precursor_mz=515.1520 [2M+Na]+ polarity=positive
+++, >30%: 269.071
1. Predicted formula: C13H11FN2O2
2. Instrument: Bruker timsTOF Pro 2
3. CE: 40 eV
4. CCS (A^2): 209.4
